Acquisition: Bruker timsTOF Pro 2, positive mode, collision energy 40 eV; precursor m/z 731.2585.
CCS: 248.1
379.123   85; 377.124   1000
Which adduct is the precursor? [2M+Na]+. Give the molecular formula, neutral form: C17H23ClN2O4. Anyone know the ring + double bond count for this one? 7.
